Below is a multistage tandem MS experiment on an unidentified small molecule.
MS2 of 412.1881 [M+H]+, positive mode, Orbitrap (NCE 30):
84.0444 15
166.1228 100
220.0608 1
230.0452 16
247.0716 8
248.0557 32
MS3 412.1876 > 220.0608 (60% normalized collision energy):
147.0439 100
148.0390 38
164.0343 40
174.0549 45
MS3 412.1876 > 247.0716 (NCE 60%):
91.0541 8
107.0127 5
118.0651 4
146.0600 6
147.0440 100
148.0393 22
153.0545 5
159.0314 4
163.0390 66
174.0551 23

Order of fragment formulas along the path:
C22H26N3O5+ -(C10H15NO)-> C12H11N2O4+
What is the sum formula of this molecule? C22H25N3O5
Structure, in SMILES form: O=C(NC1CC(=O)N(C2CCCCC2)C1)c1ncoc1-c1ccc2c(c1)OCCO2
